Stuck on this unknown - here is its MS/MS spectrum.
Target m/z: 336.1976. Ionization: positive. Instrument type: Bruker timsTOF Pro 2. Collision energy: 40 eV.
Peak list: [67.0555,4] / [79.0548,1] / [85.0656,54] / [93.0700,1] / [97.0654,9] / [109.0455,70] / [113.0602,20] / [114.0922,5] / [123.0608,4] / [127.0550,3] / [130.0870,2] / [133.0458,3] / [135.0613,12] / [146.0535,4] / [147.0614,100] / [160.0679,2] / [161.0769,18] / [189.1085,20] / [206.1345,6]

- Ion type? [M+H]+
- neutral_monoisotopic_mass: 335.1897
- Which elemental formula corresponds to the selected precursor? C19H27FNO3+
- For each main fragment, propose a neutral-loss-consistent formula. 189.1085 C13H14F+; 161.0769 C11H10F+; 147.0614 C10H8F+; 135.0613 C9H8F+; 113.0602 C6H9O2+; 109.0455 C7H6F+; 97.0654 C6H9O+; 85.0656 C5H9O+
- Suggest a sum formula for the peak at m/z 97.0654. C6H9O+
- Seeing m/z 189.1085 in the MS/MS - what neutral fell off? C6H13NO3
- What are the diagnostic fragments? 109.0455 = fluorobenzyl
- Empirical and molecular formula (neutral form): C19H26FNO3
- How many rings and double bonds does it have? 7
- Which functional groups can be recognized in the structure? amide; alcohol; benzene ring; aryl fluoride
- Annotated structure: O=C(NCC1(Cc2ccc(F)cc2)CCCC1O)C1CCOCC1
